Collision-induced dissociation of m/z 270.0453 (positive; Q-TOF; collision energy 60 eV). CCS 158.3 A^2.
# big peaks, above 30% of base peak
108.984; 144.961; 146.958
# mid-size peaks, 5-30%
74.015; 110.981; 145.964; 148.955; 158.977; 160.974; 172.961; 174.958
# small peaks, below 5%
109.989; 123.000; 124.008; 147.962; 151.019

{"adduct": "[M+H-H2O]+", "formula": "C13H15Cl2NO2", "smiles": "O=C(CCCOc1ccc(Cl)cc1Cl)NC1CC1", "name": "N-cyclopropyl-4-(2,4-dichlorophenoxy)butanamide"}
